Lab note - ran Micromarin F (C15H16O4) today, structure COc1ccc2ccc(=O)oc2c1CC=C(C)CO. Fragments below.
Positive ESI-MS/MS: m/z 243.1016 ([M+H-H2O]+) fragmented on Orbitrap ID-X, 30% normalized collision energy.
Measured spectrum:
243.1018 8
215.0705 4
213.0548 5
203.0705 8
201.0548 24
189.0547 100
187.0391 22
175.0391 24
173.0598 34
161.0597 5
159.0440 35
145.0648 6
131.0491 33
129.0699 5
128.0621 6
117.0699 4
69.0698 10
67.0542 5
57.0698 7
41.0386 4
